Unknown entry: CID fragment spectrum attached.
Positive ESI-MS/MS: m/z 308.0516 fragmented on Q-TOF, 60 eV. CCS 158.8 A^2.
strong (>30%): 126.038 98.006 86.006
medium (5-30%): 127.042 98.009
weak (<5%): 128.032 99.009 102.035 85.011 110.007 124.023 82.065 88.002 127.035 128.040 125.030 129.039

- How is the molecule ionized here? [M+H]+
- What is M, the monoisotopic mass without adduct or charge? 307.0449
- Deduce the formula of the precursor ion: C13H14N3O2S2+
- List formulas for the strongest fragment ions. 126.038 C6H8NS+; 102.035 C7H4N+; 86.006 C3H4NS+
- Which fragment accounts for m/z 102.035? C7H4N+
- Neutral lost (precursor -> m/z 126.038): C7H6N2O2S
- What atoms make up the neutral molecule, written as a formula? C13H13N3O2S2
- RDBE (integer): 9
- Which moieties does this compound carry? nitrile, sulfonamide, benzene ring, thiazole
- Structure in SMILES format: CC(C)(NS(=O)(=O)c1ccccc1C#N)c1nccs1
